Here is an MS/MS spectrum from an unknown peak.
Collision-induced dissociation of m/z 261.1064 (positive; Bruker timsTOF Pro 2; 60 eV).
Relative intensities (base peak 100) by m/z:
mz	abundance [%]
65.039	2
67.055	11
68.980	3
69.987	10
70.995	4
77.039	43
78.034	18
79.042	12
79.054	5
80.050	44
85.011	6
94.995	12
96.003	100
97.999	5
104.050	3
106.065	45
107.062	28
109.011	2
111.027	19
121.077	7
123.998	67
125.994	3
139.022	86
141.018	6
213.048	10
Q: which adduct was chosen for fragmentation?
[M+H]+
What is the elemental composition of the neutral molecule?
C14H16N2OS
Assigned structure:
CCc1ccc(C(=O)NC(C)c2cccnc2)s1
